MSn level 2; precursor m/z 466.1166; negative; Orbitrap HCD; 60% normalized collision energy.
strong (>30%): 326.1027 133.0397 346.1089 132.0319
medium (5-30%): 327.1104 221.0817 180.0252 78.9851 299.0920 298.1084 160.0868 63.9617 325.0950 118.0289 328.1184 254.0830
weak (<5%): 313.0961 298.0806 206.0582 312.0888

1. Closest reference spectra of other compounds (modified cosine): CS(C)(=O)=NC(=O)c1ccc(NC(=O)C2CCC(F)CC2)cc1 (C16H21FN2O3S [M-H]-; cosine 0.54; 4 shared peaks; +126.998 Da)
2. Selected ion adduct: [M-H]-
3. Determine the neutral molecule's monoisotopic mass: 467.1239
4. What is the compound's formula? C20H20F3N5O3S
5. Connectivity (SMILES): O=S(C)(=O)N(C)c1cccc(CNc2nc(Nc3ccc(O)cc3)ncc2C(F)(F)F)c1
